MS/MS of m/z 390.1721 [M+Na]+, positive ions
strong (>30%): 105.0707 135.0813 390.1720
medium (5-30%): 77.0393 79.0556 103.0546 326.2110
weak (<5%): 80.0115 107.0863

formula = C19H29NO4S
fragments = 135.0813 C9H11O+, 105.0707 C8H9+, 79.0556 C6H7+
diagnostic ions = 77.0393 = phenyl
smiles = S(=O)(=O)(CC(=O)N(C)C1CCCCC1C)Cc1cc(C)ccc1OC
instrument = Bruker timsTOF Pro 2
collision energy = 20/40/60 eV combined
ccs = 195.3
